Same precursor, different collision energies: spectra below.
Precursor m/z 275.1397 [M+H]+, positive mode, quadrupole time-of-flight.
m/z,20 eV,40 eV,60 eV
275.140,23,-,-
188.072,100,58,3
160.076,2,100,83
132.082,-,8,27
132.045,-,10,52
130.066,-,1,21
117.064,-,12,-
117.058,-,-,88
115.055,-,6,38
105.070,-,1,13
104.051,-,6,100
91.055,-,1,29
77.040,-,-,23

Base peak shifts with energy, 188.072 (C11H10NO2+) first, then 104.051 (C7H6N+) at the top of the ramp.
FORMULA: C15H18N2O3
SMILES: O=C(c1cccc(N2CCCC2=O)c1)N1CCOCC1
